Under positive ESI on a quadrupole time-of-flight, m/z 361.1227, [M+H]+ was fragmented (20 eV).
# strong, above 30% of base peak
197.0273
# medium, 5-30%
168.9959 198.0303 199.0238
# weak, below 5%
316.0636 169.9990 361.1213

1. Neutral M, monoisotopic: 360.1144
2. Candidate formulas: C18H20N2O4S (+2.9 ppm), C8H19ClF2N10S (-4.8 ppm), C21H14F2N4 (-9.0 ppm), C12H25ClN2O6S (+9.0 ppm), C15H28Cl2FO2P (-9.4 ppm); 106 CHNOPSFCl formulas within 10 ppm
3. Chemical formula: C18H20N2O4S
4. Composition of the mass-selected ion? C18H21N2O4S+
5. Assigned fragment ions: 197.0273 C9H9O3S+, 168.9959 C7H5O3S+
6. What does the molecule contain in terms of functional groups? amide, sulfone, benzene ring
7. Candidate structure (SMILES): CCNC(=O)c1cccc(NC(=O)c2ccccc2S(=O)(=O)CC)c1
